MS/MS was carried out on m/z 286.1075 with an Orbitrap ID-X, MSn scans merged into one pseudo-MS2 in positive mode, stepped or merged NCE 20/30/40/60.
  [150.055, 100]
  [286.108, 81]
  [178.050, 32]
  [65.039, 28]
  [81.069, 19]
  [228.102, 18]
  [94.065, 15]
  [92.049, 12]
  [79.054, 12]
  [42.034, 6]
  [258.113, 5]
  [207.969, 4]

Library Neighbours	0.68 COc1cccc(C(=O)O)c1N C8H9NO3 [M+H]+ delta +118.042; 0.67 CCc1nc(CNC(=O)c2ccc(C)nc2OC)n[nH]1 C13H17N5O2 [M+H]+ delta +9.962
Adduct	[M+H-H2O]+
Formula	C16H17NO5
Fragments	228.102 C14H14NO2+, 178.050 C9H8NO3+, 150.055 C8H8NO2+, 81.069 C6H9+, 65.039 C5H5+
Groups	carboxylic acid; amide; benzene ring
Smiles	Cc1cc2c(cc1NC(=O)C1CC=CCC1C(=O)O)OCO2
Name	6-[(6-methyl-1,3-benzodioxol-5-yl)carbamoyl]cyclohex-3-ene-1-carboxylic acid
